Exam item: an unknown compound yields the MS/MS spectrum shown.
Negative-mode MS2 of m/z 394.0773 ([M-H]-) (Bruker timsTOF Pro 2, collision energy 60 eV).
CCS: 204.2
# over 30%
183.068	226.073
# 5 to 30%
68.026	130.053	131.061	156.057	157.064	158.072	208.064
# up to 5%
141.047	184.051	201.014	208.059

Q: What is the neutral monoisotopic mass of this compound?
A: 395.0875
Q: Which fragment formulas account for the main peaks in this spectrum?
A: 184.051 C10H6N3O-; 183.068 C10H7N4-; 158.072 C9H8N3-; 156.057 C9H6N3-; 68.026 C2H2N3-
Q: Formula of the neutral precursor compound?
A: C19H17N5OS2
Q: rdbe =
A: 14
Q: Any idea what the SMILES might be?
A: Cc1ccc(-c2nc(NC(=O)c3ccc(-n4cncn4)cc3C)sc2C)s1
